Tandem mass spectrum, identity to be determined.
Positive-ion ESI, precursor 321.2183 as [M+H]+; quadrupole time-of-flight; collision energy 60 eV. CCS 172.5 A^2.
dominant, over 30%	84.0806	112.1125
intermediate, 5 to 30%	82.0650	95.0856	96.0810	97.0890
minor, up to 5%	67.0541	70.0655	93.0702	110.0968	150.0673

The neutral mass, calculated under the [M+H]+ assumption, is 321.2183 - 1.0073 = 320.2110 Da.
15 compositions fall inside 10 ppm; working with C18H28N2O3 (+3.2 ppm; RDBE 6).
Fragment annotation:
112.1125 C7H14N+, loss of C11H15NO3
97.0890 C6H11N+, loss of C12H18NO3
96.0810 C6H10N+, loss of C12H19NO3
95.0856 C7H11+, loss of C11H18N2O3
84.0806 C5H10N+, loss of C13H19NO3; tetrahydropyridinium (piperidine type)
82.0650 C5H8N+, loss of C13H21NO3
The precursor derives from N-[2-(3,4-dimethoxyphenyl)ethyl]-3,3-dimethylpiperidine-2-carboxamide (C18H28N2O3), SMILES COc1ccc(CCNC(=O)C2NCCCC2(C)C)cc1OC.
